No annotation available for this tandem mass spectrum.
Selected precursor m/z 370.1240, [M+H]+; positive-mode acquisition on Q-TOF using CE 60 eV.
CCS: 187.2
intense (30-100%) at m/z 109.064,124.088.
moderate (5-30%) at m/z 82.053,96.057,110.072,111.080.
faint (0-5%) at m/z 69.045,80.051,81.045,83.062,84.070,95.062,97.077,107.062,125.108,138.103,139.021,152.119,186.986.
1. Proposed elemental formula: C16H20FN3O4S
2. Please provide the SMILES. CCc1c(NS(=O)(=O)c2ccc(C(=O)O)cc2F)cnn1CC(C)C
